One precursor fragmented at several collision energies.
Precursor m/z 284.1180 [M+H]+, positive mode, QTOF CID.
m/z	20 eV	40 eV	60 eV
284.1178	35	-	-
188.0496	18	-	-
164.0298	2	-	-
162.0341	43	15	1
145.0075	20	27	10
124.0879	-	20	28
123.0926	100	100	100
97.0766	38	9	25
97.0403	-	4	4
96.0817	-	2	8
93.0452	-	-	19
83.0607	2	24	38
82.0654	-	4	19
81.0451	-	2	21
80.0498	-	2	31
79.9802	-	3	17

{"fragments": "188.0496 C6H10N3O2S+; 162.0341 C4H8N3O2S+; 145.0075 C4H5N2O2S+; 124.0879 C6H10N3+; 123.0926 C7H11N2+; 97.0766 C5H9N2+; 93.0452 C5H5N2+; 83.0607 C4H7N2+", "formula": "C11H17N5O2S", "smiles": "Cc1c(C(C)NS(=O)(=O)c2cnn(C)c2)cnn1C"}
